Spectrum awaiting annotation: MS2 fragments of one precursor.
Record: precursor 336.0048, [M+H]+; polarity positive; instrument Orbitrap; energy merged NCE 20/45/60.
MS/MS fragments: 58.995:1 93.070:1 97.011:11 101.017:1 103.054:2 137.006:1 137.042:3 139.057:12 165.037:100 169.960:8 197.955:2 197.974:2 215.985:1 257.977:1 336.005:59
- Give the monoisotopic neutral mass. 334.9979
- Which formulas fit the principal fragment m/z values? 169.960 C6H5BrN+; 165.037 C9H9OS+; 139.057 C8H11S+; 137.042 C8H9S+; 97.011 C5H5S+
- Formula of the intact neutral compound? C15H14BrNOS
- Count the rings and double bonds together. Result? 9
- Structural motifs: amide; benzene ring; thiophene; aryl bromide
- Putative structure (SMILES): O=C(Nc1ccc(Br)cc1)c1cc2c(s1)CCCC2
